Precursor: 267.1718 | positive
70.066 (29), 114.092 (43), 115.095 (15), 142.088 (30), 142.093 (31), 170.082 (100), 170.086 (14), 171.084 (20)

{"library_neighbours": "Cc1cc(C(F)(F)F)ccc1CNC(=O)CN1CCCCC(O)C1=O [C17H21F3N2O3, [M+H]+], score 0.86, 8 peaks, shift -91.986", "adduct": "[M+H]+", "formula": "C14H22N2O3", "smiles": "CC1=CCCN(C(=O)CN2CCCCC(O)C2=O)C1", "instrument": "Bruker timsTOF Pro 2", "collision_energy": "stepped 20/40 eV", "ccs": "160.2"}
